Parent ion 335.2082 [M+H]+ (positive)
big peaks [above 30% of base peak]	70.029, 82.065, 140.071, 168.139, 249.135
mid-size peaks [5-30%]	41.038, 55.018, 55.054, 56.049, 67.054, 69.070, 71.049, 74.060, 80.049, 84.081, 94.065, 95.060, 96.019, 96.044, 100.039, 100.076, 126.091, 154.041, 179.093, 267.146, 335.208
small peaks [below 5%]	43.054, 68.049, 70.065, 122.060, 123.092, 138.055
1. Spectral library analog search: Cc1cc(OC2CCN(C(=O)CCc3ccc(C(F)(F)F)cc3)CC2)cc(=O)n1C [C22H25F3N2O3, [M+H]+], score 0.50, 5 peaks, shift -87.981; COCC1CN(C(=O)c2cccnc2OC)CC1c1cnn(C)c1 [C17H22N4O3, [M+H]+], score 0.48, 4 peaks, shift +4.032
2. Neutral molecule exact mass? 334.2005
3. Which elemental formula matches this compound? C17H26N4O3
4. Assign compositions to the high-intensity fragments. 249.135 C12H17N4O2+, 168.139 C10H18NO+, 140.071 C7H10NO2+, 96.019 C3H2N3O+, 84.081 C5H10N+, 82.065 C5H8N+, 70.029 C3H4NO+, 56.049 C3H6N+
5. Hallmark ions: 84.081 = tetrahydropyridinium (piperidine type)
6. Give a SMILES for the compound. O=C(c1cn(C2CCC2O)nn1)N1CCC(OC2CCCC2)CC1
7. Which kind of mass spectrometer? Orbitrap ID-X
8. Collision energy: stepped or merged NCE 20/30/60
